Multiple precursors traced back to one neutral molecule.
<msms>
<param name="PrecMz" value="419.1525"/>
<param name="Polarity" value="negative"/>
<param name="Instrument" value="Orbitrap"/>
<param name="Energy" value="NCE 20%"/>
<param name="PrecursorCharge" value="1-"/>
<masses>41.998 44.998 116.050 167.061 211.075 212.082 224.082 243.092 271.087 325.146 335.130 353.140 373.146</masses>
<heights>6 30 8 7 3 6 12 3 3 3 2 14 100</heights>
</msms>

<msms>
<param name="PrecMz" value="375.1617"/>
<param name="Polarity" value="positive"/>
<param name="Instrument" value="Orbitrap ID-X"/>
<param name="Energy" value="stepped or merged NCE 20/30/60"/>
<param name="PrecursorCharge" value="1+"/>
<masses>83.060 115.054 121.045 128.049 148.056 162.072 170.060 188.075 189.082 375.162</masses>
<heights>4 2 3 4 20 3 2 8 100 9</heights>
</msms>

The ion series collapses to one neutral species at 374.1543 from 419.1525 as [M+HCOO]-; 374.1544 from 375.1617 as [M+H]+.
FORMULA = C22H19FN4O
FRAGMENTS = from the [M+H]+ precursor, 189.082 C11H10FN2+; 188.075 C11H9FN2+; 148.056 C9H7FN+; 128.049 C9H6N+; 83.060 C4H7N2+
SMILES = Cn1ccnc1C(NC(=O)C1CC1c1ccc(C#N)cc1)c1ccccc1F
